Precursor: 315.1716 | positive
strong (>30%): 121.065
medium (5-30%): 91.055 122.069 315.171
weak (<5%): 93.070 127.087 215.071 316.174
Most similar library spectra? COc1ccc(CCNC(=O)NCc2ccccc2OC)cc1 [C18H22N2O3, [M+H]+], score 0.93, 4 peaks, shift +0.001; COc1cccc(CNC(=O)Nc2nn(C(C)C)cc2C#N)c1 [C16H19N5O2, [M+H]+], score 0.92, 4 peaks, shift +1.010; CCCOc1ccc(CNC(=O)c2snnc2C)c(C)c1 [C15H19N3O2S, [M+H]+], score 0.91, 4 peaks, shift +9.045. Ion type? [M+H]+. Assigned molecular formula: C18H22N2O3. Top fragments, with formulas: 121.065 C8H9O+, 91.055 C7H7+. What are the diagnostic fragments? 91.055 = benzyl/tropylium. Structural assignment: COc1ccccc1CNC1CCN(C(=O)c2ccco2)CC1. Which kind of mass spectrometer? Bruker timsTOF Pro 2. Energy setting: 20 eV.
